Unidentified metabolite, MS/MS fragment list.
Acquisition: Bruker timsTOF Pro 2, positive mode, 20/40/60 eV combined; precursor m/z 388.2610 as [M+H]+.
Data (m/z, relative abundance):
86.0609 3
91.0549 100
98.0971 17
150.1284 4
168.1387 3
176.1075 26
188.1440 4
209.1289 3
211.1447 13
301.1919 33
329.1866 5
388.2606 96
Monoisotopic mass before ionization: 387.2522. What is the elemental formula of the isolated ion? C22H34N3O3+. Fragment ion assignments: 301.1919 C18H25N2O2+, 176.1075 C11H14NO+, 91.0549 C7H7+. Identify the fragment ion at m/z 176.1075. C11H14NO+. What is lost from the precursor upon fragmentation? C4H9NO (morpholine) to 301.1919. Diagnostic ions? 91.0549 = benzyl/tropylium. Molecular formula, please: C22H33N3O3. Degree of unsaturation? 8. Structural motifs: amide, tertiary amine, benzene ring, morpholine. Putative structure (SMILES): CCCNC(=O)C1(NC(=O)C2CN(Cc3ccccc3)CCO2)CCCCC1.
